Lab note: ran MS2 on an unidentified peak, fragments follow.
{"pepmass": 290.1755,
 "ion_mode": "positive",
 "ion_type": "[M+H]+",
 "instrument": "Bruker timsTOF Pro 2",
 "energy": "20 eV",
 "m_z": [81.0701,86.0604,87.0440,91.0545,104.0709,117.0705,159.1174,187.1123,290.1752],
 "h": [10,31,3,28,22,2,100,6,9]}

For [M+H]+ the neutral molecule weighs 290.1755 - 1.0073 = 289.1682.
Q: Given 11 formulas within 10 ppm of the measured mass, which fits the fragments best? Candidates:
C10H23N7OS -0.9 ppm, 34%
C17H23NO3 +1.5 ppm, 100%
C11H24N5O2P +5.1 ppm, 99%
C10H20FN7O2 +6.8 ppm, 99%
C15H20FN5 -7.1 ppm, 69%
Consensus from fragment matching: C17H23NO3 (+1.5 ppm error, RDBE 7).
Reading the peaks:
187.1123 C13H15O+, loss of C4H9NO2
159.1174 C12H15+, loss of C5H9NO3
104.0709 C4H10NO2+, loss of C13H14O
91.0545 C7H7+, loss of C10H17NO3; benzyl/tropylium
87.0440 C4H7O2+, loss of C13H17NO
86.0604 C4H8NO+, loss of C13H16O2
81.0701 C6H9+, loss of C11H15NO3
Fragmentation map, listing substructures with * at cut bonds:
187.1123 *C(=O)C1CCC(c2ccccc2)CC1
159.1174 *C1CCC(c2ccccc2)CC1
104.0709 *NCCCC(=O)O
91.0545 *C(*)c1ccccc1
So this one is 4-[(4-phenylcyclohexyl)formamido]butanoic acid, C17H23NO3, with SMILES O=C(O)CCCNC(=O)C1CCC(c2ccccc2)CC1.
